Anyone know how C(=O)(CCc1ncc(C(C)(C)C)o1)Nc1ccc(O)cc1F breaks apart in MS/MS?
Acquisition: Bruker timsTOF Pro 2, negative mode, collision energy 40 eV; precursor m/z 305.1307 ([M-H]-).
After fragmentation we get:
mass_to_charge: [147.033, 125.028, 242.119, 124.077, 305.131, 285.126, 105.022, 107.038, 134.025]
ab: [100, 25, 5, 4, 4, 4, 3, 3, 3]
CCS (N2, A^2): 174.9
